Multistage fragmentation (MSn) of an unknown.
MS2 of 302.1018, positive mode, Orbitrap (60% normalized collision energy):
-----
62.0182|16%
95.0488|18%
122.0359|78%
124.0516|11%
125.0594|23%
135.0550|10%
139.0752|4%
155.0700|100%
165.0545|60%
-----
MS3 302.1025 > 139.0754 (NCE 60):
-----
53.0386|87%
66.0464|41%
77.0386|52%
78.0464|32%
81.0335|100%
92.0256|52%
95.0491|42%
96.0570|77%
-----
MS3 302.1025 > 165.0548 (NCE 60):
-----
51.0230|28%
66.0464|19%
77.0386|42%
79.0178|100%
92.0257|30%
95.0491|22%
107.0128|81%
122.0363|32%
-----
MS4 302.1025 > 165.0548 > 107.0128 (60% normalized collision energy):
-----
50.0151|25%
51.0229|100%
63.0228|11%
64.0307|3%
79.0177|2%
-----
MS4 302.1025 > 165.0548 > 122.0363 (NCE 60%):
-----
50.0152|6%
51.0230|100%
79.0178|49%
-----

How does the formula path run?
C16H16NO5+ -(C8H5NO3)-> C8H11O2+
C16H16NO5+ -(C7H7NO2)-> C9H9O3+ -(C3H6O)-> C6H3O2+
C16H16NO5+ -(C7H7NO2)-> C9H9O3+ -(C2H3O)-> C7H6O2+
Q: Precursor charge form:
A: [M+H]+
Q: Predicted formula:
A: C16H15NO5
Q: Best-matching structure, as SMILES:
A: O1COc2cc(NC(=O)c3cc(OC)cc(OC)c3)ccc21
